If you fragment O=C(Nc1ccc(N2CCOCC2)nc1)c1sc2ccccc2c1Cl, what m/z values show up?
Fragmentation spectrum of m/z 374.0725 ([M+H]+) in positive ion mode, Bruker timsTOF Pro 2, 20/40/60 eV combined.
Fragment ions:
M/Z Abundance ion
374.073 100 C18H17ClN3O2S+
194.967 34 C9H4ClOS+
162.067 33 C8H8N3O+
330.046 25 C16H13ClN3OS+
166.972 10 C8H4ClS+
137.071 7 C7H9N2O+
134.072 6 C7H8N3+
119.024 6 C6H3N2O+
206.093 5 C10H12N3O2+
135.079 5
CCS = 191.8
